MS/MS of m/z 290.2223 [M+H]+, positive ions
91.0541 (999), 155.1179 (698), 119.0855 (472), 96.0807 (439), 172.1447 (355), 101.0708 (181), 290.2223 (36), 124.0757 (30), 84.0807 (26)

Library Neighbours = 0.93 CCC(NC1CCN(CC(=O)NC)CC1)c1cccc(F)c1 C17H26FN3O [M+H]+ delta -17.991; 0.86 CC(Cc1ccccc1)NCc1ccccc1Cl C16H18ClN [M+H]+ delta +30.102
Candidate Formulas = C17H27N3O (-1.3 ppm), C10H24FN9 (+4.0 ppm)
Formula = C17H27N3O
Fragments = 172.1447 C8H18N3O+, 155.1179 C8H15N2O+, 119.0855 C9H11+, 96.0807 C6H10N+, 91.0541 C7H7+
Smiles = CCC(NC1CCN(CC(=O)NC)CC1)c1ccccc1
Instrument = Orbitrap ID-X
Collision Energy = NCE 30%
